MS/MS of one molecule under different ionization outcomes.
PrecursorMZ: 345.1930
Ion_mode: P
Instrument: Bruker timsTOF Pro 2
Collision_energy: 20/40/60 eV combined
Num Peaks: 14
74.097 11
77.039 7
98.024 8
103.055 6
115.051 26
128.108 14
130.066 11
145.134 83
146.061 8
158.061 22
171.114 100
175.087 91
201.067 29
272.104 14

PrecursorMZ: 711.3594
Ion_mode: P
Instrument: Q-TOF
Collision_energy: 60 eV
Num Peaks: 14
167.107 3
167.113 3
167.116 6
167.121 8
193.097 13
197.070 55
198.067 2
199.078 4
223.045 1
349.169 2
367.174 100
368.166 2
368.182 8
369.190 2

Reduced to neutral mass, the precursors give 344.1857 from 345.1930 as [M+H]+; 344.1851 from 711.3594 as [2M+Na]+.
Which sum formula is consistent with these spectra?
C18H24N4O3
Main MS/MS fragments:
from the [2M+Na]+ precursor, 367.174 C18H24N4NaO3+; 167.116 C7H16N2NaO+
Structure, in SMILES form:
CCC(C)NC(=O)CCNC(=O)NCc1cc(-c2ccccc2)no1
Which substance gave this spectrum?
N-(butan-2-yl)-3-({[(3-phenyl-1,2-oxazol-5-yl)methyl]carbamoyl}amino)propanamide
